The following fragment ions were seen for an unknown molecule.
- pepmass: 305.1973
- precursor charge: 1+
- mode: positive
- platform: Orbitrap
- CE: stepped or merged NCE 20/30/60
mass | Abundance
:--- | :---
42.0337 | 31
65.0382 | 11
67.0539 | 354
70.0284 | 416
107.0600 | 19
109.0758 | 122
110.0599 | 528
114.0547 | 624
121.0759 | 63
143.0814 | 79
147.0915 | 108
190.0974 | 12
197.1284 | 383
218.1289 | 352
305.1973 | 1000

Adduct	[M+H]+
Fragments	218.1289 C12H16N3O+; 197.1284 C10H17N2O2+; 147.0915 C9H11N2+; 114.0547 C5H8NO2+; 110.0599 C6H8NO+; 109.0758 C6H9N2+; 70.0284 C3H4NO+; 67.0539 C5H7+
Neutral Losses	C4H9NO (morpholine) to 218.1289
Formula	C16H24N4O2
Rdbe	7
Smiles	CN(c1ccccn1)C1CCN(C(=O)N2CCOCC2)CC1
